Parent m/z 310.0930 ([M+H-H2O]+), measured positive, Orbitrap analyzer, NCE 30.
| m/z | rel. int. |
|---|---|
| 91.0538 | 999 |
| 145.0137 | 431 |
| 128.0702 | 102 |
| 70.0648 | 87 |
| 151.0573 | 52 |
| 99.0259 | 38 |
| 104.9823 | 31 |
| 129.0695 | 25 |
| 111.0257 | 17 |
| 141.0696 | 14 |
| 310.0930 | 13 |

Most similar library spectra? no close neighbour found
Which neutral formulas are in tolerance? C15H21NO3S2 (0.0 ppm), C13H15F2N5OS (-0.8 ppm), C13H21ClF2NO2P (-1.1 ppm), C10H14ClN9O2 (+1.2 ppm); 29 CHNOPSFCl formulas within 5 ppm
Best-fit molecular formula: C15H21NO3S2
What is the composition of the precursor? C15H20NO2S2+
Assigned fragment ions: 145.0137 C6H9S2+; 128.0702 C6H10NO2+; 91.0538 C7H7+
Which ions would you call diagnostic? 91.0538 = benzyl/tropylium
How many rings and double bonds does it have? 6
Which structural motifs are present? amide, alcohol, thioether, benzene ring
Please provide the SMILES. O=C(COCc1ccccc1)NCC1(O)CSCCSC1
